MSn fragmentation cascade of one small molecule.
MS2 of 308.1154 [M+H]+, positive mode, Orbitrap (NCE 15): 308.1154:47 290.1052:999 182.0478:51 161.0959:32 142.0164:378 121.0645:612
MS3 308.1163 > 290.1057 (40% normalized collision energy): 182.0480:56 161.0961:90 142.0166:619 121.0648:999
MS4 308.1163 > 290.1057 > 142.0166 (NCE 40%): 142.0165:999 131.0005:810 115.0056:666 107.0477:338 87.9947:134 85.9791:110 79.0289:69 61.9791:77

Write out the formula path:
C15H19ClN3O2+ -(H2O)-> C15H17ClN3O+ -(C10H12O)-> C5H5ClN3+
Q: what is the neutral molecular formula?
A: C15H18ClN3O2
Q: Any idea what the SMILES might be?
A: COc1ccc(CC(C)(O)CNc2ncc(Cl)cn2)cc1
